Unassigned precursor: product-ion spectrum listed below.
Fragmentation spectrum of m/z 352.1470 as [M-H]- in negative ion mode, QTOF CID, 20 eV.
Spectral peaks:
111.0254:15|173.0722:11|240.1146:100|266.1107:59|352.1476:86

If [M-H]- is correct, the neutral compound is 352.1470 + 1.0073 = 353.1543 Da.
Formula: C20H20FN3O2, +0.9 ppm, RDBE 12 (one of 52 candidates at 10 ppm).
Sub-formulas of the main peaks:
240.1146 C14H14N3O-, loss of C6H5FO
111.0254 C6H4FO-, loss of C14H15N3O
Here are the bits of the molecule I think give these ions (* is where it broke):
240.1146 *C(C)(C)C(=O)Nc1c(C)cnn1-c1ccccc1
111.0254 *Oc1ccc(F)cc1
This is 2-(4-fluorophenoxy)-2-methyl-N-(4-methyl-1-phenyl-1H-pyrazol-5-yl)propanamide (C20H20FN3O2): Cc1cnn(-c2ccccc2)c1NC(=O)C(C)(C)Oc1ccc(F)cc1
